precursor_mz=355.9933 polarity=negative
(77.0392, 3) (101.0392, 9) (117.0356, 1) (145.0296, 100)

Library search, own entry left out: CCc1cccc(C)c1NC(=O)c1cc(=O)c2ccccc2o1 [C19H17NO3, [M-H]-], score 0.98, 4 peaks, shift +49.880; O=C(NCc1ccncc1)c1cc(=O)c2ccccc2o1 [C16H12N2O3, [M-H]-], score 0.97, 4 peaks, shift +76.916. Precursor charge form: [M-H]-. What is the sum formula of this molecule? C17H12BrNO3. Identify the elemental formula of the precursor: C17H11BrNO3-. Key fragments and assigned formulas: 145.0296 C9H5O2-, 101.0392 C8H5-. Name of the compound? N-(4-bromo-2-methylphenyl)-4-oxo-4H-chromene-2-carboxamide. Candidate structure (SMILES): Cc1cc(Br)ccc1NC(=O)c1cc(=O)c2ccccc2o1. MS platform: Bruker timsTOF Pro 2. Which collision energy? 40 eV. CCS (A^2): 175.6.
